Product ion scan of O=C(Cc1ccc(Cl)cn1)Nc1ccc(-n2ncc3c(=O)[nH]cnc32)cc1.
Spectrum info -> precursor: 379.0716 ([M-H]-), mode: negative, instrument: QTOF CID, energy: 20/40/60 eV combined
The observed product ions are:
379.0716 <100>[C18H12ClN6O2-] 252.0532 <82>[C12H6N5O2-] 182.0361 <32> 155.0488 <7> 126.0121 <7>[C6H5ClN-] 225.0660 <4> 156.0563 <3> 65.0149 <2>
Ion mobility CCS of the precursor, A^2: 195.7
